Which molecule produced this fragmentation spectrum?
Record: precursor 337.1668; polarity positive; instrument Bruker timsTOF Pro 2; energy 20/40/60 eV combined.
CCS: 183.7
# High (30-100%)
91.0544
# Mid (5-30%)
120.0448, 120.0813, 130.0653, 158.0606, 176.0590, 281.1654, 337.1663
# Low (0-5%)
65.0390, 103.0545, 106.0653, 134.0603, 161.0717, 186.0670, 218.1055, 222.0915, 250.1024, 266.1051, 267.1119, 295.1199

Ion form [M+H]+; neutral M computed as 337.1668 - 1.0073 = 336.1595.
Considering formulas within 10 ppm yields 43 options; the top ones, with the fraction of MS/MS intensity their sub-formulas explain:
C16H21FN4O3 -0.7 ppm, 92%
C10H22FN8O2P +2.3 ppm, 91%
C19H20N4O2 +2.7 ppm, 97%
C9H18F2N10O2 +3.9 ppm, 92%
C19H20N4O2 was retained as the molecular formula: +2.7 ppm, RDBE 12, best fragment agreement.
Peak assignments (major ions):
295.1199 C16H15N4O2+, loss of propene (C3H6)
186.0670 C10H8N3O+, loss of C9H13NO
158.0606 C10H8NO+, loss of C9H13N3O
130.0653 C9H8N+, loss of C10H13N3O2
120.0813 C8H10N+, loss of C11H11N3O2
120.0448 C7H6NO+, loss of C12H15N3O
106.0653 C7H8N+, loss of C12H13N3O2
103.0545 C8H7+, loss of C11H14N4O2
91.0544 C7H7+, loss of C12H14N4O2; benzyl/tropylium
Which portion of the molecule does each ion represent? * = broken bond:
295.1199 *Oc1ccccc1NC(=O)c1cn(Cc2ccccc2)nn1
186.0670 *C(=O)c1cn(Cc2ccccc2)nn1
91.0544 *Cc1ccccc1
Assigned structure CCCOc1ccccc1NC(=O)c1cn(Cc2ccccc2)nn1; molecular formula C19H20N4O2.
